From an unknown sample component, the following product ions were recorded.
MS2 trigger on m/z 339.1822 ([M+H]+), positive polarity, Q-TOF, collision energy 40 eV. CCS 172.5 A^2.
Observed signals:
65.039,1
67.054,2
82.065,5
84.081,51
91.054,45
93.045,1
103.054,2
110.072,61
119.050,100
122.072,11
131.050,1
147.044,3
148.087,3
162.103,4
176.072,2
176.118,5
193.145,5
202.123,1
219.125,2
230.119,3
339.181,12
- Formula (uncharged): C19H22N4O2
- Proposed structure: Cc1ccc(NC2CCN(C(=O)C3Cc4ccccc4O3)CC2)nn1
